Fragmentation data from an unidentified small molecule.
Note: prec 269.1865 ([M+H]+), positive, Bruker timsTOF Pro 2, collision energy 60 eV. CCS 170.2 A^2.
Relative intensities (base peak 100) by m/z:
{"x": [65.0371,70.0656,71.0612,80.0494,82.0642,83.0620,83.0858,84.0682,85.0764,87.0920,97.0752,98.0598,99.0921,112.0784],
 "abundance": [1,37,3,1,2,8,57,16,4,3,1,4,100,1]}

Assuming [M+H]+, subtracting the adduct gives 269.1865 - 1.0073 = 268.1792 Da for the neutral.
Elemental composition C14H24N2O3 (+2.0 ppm, RDBE 4), picked from 10 formulas within 10 ppm.
Diagnostic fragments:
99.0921 C5H11N2+, loss of C9H14O3
84.0682 C4H8N2+, loss of C10H17O3
83.0858 C6H11+, loss of C8H14N2O3
83.0620 C4H7N2+, loss of C10H18O3
70.0656 C4H8N+, loss of C10H17NO3
Fragment-to-structure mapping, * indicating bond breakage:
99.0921 *CN1CCN(*)CC1
84.0682 *N1CCN(*)CC1
83.0858 *C1CCCCC1
83.0620 *N1CCN(*)CC1
The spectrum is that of 3-(4-cyclohexanecarbonylpiperazin-1-yl)propanoic acid, C14H24N2O3, SMILES C(CN1CCN(C(=O)C2CCCCC2)CC1)C(=O)O.
